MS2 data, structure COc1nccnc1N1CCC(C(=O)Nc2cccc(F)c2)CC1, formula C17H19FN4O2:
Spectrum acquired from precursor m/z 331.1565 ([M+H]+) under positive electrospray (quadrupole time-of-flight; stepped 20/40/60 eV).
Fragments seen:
strong (>30%): 331.157 220.109 138.067
medium (5-30%): 192.114 164.083 110.041 108.056
weak (<5%): 202.098 190.098 160.087 138.035 126.067
